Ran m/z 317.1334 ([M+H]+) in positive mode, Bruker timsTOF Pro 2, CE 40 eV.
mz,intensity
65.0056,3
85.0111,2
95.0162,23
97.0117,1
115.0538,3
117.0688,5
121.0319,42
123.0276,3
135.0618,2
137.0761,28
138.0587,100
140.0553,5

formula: C14H21FN2O3S
smiles: Cc1cc(F)ccc1CCNC(=O)NC(C)CS(C)(=O)=O
